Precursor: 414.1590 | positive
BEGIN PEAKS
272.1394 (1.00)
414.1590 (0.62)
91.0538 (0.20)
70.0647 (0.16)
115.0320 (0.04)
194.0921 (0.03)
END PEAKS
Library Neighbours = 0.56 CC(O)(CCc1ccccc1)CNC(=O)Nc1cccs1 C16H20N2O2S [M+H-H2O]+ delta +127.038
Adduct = [M+H]+
Neutral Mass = 413.1522
Candidate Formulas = C18H25F2N5S2 (-0.5 ppm), C20H23N5O3S (-1.1 ppm), C18H30Cl2FNO4 (-4.5 ppm); 69 CHNOPSFCl formulas within 5 ppm
Formula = C20H23N5O3S
Fragments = 272.1394 C15H18N3O2+, 194.0921 C9H12N3O2+, 115.0320 C4H7N2S+, 91.0538 C7H7+, 70.0647 C4H8N+
Smiles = Cc1csc(NC(=O)CN2CCC3(CC2)NC(=O)N(Cc2ccccc2)C3=O)n1
Instrument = Orbitrap ID-X
Collision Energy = merged NCE 20/30/60
